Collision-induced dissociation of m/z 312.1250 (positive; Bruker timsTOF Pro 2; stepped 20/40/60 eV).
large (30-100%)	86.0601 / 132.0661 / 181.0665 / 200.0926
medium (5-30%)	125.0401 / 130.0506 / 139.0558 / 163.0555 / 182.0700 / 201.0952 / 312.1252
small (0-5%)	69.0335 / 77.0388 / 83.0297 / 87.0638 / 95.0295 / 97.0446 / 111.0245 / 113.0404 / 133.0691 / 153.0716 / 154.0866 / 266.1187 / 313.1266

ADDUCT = [M+H]+
NEUTRAL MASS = 311.1169
FORMULA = C15H18FNO5
FRAGMENTS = 181.0665 C10H10FO2+; 132.0661 C5H10NO3+; 130.0506 C5H8NO3+; 125.0401 C7H6FO+; 86.0601 C4H8NO+
SMILES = O=C(O)C1COCCN1C(=O)CCCOc1ccccc1F
